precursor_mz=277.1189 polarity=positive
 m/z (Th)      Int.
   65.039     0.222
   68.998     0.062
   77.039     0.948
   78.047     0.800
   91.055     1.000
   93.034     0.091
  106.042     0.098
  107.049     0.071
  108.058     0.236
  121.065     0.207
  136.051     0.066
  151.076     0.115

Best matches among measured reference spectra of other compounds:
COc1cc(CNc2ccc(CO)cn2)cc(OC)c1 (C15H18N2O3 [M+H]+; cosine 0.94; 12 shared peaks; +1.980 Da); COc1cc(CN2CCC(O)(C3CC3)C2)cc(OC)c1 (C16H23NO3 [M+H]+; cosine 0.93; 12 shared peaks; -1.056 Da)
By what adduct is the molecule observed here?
[M+H]+
Exact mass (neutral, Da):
276.1110
Deduce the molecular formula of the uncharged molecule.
C14H16N2O4
Assigned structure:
COc1cc(CNC(=O)c2cc(C)no2)cc(OC)c1
What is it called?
N-[(3,5-dimethoxyphenyl)methyl]-3-methyl-1,2-oxazole-5-carboxamide
Instrument:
Bruker timsTOF Pro 2
Energy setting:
60 eV
Collision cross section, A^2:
165.5
